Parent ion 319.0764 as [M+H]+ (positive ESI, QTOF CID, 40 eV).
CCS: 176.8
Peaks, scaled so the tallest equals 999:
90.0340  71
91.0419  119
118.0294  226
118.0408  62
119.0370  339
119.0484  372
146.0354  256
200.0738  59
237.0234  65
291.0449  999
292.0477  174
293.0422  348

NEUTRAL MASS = 318.0684
PRECURSOR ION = C15H13ClFN4O+
FRAGMENTS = 291.0449 C13H9ClFN4O+, 146.0354 C7H4N3O+, 118.0294 C7H4NO+
NEUTRAL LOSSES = C2H4 (ethylene) to 291.0449
FORMULA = C15H12ClFN4O
RDBE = 11
GROUPS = amide; benzene ring; aryl fluoride; aryl chloride
SMILES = CCn1nnc2cc(C(=O)Nc3cccc(Cl)c3F)ccc21
